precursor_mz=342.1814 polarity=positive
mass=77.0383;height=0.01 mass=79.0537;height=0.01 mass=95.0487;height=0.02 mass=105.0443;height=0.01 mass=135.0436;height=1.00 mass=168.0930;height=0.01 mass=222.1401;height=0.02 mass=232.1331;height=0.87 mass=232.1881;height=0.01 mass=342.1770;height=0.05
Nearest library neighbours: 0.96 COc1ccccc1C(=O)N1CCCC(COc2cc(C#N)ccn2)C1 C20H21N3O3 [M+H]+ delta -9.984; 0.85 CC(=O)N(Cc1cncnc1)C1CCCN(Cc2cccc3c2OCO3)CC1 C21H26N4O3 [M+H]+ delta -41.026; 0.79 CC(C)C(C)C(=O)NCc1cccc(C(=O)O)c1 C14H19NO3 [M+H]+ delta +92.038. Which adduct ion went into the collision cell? [M+H]+. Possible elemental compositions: C19H23N3O3 (+0.5 ppm), C17H25F2N3S (+1.2 ppm), C13H29Cl2N5O (-2.3 ppm); 21 CHNOPSFCl formulas within 5 ppm. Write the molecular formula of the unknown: C19H23N3O3. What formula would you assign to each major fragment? 232.1331 C14H18NO2+; 135.0436 C8H7O2+. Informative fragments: 135.0436 = methylenedioxybenzyl or methoxybenzoyl. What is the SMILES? COc1ccccc1C(=O)N1CCCC(COc2ncc(C)cn2)C1. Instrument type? Orbitrap ID-X. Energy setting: NCE 15/20/60 merged.
